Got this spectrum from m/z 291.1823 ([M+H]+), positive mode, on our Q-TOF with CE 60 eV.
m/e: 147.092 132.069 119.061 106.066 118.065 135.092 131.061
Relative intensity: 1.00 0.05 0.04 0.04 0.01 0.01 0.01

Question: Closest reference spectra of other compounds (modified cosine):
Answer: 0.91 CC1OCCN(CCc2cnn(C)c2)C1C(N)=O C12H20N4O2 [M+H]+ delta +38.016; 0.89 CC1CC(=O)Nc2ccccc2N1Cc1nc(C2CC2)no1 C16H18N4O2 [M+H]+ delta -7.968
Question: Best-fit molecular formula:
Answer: C15H22N4O2
Question: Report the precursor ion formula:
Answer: C15H23N4O2+
Question: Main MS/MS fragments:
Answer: 147.092 C9H11N2+, 132.069 C8H8N2+, 106.066 C7H8N+
Question: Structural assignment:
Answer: COC(C)c1noc(CN(C)c2ccccc2N(C)C)n1
Question: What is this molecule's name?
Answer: N1-{[3-(1-methoxyethyl)-1,2,4-oxadiazol-5-yl]methyl}-N1,N2,N2-trimethylbenzene-1,2-diamine
